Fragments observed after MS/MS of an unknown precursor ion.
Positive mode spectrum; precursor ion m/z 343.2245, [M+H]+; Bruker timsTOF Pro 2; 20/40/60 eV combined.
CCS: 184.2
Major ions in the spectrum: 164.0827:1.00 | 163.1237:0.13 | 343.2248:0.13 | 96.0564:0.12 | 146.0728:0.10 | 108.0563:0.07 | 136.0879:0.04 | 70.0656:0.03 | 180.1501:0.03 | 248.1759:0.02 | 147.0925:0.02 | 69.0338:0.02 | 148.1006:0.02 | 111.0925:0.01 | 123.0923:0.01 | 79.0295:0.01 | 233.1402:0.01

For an [M+H]+ ion, the uncharged species has mass 343.2245 - 1.0073 = 342.2172 Da.
At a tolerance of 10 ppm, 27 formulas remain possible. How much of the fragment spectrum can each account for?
C18H26N6O +1.2 ppm, 100%
C15H27FN6O2 -2.1 ppm, 99%
C16H31N4O2P -3.6 ppm, 93%
C17H30N2O5 +5.1 ppm, 93%
C15H30N6OS -8.6 ppm, 93%
Fragment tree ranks C18H26N6O first (+1.2 ppm, RDBE 9).
Fragment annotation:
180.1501 C10H18N3+, loss of C8H9N3O
164.0827 C8H10N3O+, loss of C10H17N3
163.1237 C10H15N2+, loss of C8H12N4O
146.0728 C8H8N3+, loss of C10H19N3O
136.0879 C7H10N3+, loss of C11H17N3O
108.0563 C5H6N3+, loss of C13H21N3O
96.0564 C4H6N3+, loss of C14H21N3O
70.0656 C4H8N+, loss of C14H19N5O; pyrrolinium (proline/pyrrolidine immonium)
Explained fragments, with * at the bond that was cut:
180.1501 *N1CCCC1c1c(C)nn(C)c1C
164.0827 *C(=O)CCCNc1ncccn1
163.1237 *CCCC(*)c1c(C)nn(C)c1C
136.0879 *CCCNc1ncccn1
Annotation: Cc1nn(C)c(C)c1C1CCCN1C(=O)CCCNc1ncccn1, C18H26N6O
